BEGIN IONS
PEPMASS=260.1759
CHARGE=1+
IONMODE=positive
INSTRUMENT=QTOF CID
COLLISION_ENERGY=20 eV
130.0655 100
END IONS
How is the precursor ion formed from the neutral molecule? [M+H]+. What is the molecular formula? C15H21N3O. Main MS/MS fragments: 130.0655 C9H8N+. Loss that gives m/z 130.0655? C6H14N2O. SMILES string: c1c[nH]c2cccc(CNCC3CN(C)CCO3)c12.
